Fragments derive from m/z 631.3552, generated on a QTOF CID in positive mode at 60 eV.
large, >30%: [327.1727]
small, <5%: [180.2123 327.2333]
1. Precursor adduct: [2M+Na]+
2. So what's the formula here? C14H28N2O3S
3. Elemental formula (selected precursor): C28H56N4NaO6S2+
